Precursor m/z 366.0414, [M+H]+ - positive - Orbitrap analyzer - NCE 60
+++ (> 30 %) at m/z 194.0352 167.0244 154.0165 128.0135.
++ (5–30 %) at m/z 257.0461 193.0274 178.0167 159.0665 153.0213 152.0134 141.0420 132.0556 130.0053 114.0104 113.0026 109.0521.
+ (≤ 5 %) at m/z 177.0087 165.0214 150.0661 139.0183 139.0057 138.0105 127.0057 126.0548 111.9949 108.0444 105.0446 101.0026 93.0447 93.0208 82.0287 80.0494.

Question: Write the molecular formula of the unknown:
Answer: C14H12ClN5O3S
Question: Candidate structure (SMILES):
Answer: COc1cncc(S(=O)(=O)Nc2ccn(-c3ncccc3Cl)n2)c1
